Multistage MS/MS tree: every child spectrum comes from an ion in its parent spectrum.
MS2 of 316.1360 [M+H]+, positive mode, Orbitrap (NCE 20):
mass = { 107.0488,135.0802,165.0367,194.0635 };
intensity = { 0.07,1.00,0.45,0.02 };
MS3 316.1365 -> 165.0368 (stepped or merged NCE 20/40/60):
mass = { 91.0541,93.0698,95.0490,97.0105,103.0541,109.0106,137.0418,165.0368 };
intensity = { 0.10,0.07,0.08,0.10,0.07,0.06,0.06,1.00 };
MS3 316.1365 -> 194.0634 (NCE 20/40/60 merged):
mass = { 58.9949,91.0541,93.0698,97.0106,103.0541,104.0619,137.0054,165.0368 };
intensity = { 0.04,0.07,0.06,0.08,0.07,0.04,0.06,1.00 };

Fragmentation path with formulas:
C18H22NO2S+ -(C9H13NO)-> C9H9OS+
C18H22NO2S+ -(C8H10O)-> C10H12NOS+
1. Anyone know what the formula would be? C18H21NO2S
2. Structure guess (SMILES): CCOc1ccc(CNC(=O)c2cc3c(s2)CCCC3)cc1
